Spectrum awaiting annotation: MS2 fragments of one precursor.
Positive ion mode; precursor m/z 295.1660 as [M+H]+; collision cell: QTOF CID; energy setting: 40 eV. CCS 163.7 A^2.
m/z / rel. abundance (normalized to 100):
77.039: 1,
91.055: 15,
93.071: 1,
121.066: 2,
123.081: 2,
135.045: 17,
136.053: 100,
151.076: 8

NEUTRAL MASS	294.1580
PRECURSOR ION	C15H23N2O4+
DIAGNOSTIC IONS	91.055 = benzyl/tropylium
FORMULA	C15H22N2O4
RDBE	6
GROUPS	amide; methoxy; tertiary amine; benzene ring; morpholine
SMILES	COc1cccc(CN2CCOC(C)C2C(N)=O)c1OC
